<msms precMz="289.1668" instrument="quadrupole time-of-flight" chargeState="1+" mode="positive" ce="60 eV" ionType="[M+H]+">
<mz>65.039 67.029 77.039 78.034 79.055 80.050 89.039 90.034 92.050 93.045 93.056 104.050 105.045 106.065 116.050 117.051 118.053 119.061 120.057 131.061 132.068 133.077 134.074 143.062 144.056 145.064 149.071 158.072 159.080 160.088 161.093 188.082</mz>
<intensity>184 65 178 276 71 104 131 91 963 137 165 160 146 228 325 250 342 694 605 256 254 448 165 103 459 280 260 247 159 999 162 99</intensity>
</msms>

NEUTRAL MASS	288.1586
FRAGMENTS	160.088 C9H10N3+; 144.056 C8H6N3+; 92.050 C6H6N+
FORMULA	C15H20N4O2
GROUPS	amide, pyridine, morpholine, pyrazole
SMILES	Cc1nc2c(cc1C(=O)N1CCOC(C)C1)c(C)nn2C
